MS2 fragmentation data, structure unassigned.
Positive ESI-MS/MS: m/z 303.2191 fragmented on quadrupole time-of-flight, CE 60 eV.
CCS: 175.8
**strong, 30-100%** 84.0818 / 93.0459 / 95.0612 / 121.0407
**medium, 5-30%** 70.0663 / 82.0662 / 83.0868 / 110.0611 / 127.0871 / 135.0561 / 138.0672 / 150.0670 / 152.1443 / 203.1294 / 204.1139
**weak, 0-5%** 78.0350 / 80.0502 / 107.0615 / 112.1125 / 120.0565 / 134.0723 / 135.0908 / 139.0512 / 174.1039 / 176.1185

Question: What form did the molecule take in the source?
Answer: [M+H]+
Question: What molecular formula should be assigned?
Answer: C17H26N4O
Question: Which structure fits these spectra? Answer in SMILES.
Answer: Cc1ccc(C(=O)NCC2CCCN2C2CCCCC2)nn1
